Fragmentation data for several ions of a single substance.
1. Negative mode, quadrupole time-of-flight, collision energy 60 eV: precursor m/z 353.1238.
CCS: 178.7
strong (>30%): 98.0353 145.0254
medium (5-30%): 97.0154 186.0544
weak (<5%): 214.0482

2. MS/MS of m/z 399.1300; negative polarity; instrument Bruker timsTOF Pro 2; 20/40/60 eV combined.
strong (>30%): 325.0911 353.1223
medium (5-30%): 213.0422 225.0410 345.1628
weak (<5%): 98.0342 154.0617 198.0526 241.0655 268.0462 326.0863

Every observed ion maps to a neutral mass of 354.1311 from 353.1238 as [M-H]-; 354.1318 from 399.1300 as [M+HCOO]-.
- Proposed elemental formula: C16H17F3N4O2
- Major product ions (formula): from the [M-H]- precursor, 214.0482 C10H7F3NO-; 186.0544 C9H7F3N-; 145.0254 C7H4F3-; 98.0353 C3H4N3O-
- SMILES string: Cn1cnn(CC(=O)NC2(c3cccc(C(F)(F)F)c3)CCC2)c1=O
